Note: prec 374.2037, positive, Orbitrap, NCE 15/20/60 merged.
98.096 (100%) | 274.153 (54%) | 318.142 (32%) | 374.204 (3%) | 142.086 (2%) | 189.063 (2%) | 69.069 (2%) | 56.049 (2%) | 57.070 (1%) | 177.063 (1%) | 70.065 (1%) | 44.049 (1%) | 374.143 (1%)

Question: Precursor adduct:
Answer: [M+H]+
Question: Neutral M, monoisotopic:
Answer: 373.1977
Question: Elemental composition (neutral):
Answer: C18H26F3N3O2
Question: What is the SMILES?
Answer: CN(CC1CCN(C(=O)OC(C)(C)C)CC1)c1cc(C(F)(F)F)ccn1
Question: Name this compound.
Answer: tert-butyl 4-({methyl[4-(trifluoromethyl)pyridin-2-yl]amino}methyl)piperidine-1-carboxylate
